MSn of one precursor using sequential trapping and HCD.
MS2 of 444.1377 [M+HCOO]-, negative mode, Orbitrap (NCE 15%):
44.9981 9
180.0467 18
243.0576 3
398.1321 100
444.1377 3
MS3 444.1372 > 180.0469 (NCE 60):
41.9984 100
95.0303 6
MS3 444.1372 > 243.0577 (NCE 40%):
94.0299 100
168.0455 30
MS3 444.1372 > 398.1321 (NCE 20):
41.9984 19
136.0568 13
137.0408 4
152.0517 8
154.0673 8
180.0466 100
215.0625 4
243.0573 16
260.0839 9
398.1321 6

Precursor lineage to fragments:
C22H20F2N3O5- -(C13H13FN2O3)-> C9H7FNO2-
C22H20F2N3O5- -(C9H12FNO3)-> C13H8FN2O2-
C22H20F2N3O5- -(CH2O2)-> C21H18F2N3O3-
- What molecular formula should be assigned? C21H19F2N3O3
- 2D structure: O=C(NCc1ccc(Oc2cccnc2)c(F)c1)NCC(O)c1ccc(F)cc1
